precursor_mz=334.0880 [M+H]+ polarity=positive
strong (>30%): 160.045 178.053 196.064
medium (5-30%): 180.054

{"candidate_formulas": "C14H20ClNO4S (+1.7 ppm), C10H18F3N3O2S2 (+4.4 ppm), C10H24NO5PS2 (-7.9 ppm); 79 CHNOPSFCl formulas within 10 ppm", "formula": "C14H20ClNO4S", "precursor_ion": "C14H21ClNO4S+", "fragments": "196.064 C6H14NO4S+, 178.053 C6H12NO3S+, 160.045 C6H10NO2S+", "smiles": "CC(c1ccc(Cl)cc1)N(C)C(=O)CS(=O)CC(O)CO", "instrument": "Bruker timsTOF Pro 2", "collision_energy": "stepped 20/40 eV", "ccs": "253.7"}
